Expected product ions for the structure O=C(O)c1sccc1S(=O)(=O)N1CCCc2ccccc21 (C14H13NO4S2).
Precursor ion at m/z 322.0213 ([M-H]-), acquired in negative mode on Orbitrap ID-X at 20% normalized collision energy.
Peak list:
+++ (>30%): [146.957 [C4H3O2S2-], 186.038]
++ (5-30%): [214.069]
